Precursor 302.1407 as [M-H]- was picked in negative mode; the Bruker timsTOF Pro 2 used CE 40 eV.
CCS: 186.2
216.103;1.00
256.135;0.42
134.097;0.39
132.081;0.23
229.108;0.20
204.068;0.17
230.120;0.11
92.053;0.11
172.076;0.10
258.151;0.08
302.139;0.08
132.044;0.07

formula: C17H21NO4
neutral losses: CH2O2 (formic acid (or H2O + CO)) to 256.135
smiles: O=C(Nc1ccc(CC(C)C(=O)O)cc1)C1CC2CCC1O2
